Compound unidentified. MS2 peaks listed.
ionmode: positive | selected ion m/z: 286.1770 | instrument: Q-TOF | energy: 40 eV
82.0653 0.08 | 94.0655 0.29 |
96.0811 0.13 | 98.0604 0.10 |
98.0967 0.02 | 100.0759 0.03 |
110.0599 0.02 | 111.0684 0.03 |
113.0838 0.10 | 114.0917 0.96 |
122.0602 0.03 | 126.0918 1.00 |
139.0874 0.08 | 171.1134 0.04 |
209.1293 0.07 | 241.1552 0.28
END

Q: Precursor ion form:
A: [M+H]+
Q: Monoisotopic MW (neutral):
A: 285.1689
Q: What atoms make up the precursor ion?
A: C13H24N3O4+
Q: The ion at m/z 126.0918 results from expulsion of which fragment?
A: C6H12N2O3
Q: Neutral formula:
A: C13H23N3O4
Q: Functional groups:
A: amide, methoxy, tertiary amine, morpholine, pyrrolidine
Q: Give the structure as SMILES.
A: COCC1(C(N)=O)CCCN1CC(=O)N1CCOCC1
